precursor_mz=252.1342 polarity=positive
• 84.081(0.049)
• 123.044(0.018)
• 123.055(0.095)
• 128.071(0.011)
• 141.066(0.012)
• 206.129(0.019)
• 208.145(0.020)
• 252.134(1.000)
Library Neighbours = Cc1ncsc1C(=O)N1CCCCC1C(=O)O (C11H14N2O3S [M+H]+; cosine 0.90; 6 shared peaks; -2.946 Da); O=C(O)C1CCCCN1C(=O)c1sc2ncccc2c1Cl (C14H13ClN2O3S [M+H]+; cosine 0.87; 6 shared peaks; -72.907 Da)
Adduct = [M+H]+
Candidate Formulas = C12H17N3O3 (-0.3 ppm), C7H18ClN7O (+3.1 ppm), C9H18FN3O4 (-4.8 ppm); 4 CHNOPSFCl formulas within 5 ppm
Formula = C12H17N3O3
Precursor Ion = C12H18N3O3+
Groups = carboxylic acid; amide; piperidine; pyrazole
Smiles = Cc1cc(C(=O)N2CCCCC2C(=O)O)n(C)n1
Instrument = Orbitrap ID-X
Collision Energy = NCE 20%
